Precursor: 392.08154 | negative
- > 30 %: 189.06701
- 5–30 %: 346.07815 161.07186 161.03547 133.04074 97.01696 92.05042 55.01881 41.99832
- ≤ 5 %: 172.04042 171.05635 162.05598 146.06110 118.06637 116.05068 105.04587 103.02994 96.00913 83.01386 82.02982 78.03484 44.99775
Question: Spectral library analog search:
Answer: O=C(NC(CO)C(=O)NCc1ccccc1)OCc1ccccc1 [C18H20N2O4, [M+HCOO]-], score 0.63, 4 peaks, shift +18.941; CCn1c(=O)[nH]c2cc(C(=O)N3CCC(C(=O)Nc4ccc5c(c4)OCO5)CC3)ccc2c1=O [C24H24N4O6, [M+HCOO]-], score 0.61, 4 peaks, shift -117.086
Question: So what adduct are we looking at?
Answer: [M+HCOO]-
Question: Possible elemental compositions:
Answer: C17H15ClFN3O2 (-1.0 ppm), C9H21N3O7S2 (+3.6 ppm), C11H18N5O4PS (+4.7 ppm); 41 CHNOPSFCl formulas within 5 ppm
Question: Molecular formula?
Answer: C17H15ClFN3O2
Question: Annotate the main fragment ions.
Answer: 189.06701 C10H9N2O2-; 161.07186 C9H9N2O-; 146.06110 C9H8NO-; 133.04074 C7H5N2O-; 105.04587 C6H5N2-; 92.05042 C6H6N-; 55.01881 C3H3O-; 41.99832 CNO-
Question: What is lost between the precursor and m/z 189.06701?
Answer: C8H7ClFNO2
Question: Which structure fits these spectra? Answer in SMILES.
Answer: O=C(NCc1cccnc1)C1CC(=O)N(c2ccc(Cl)c(F)c2)C1
Question: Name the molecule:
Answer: EiM08-09420
Question: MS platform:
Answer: Orbitrap ID-X, MSn scans merged into one pseudo-MS2
Question: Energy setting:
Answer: merged NCE 15/20/40/60
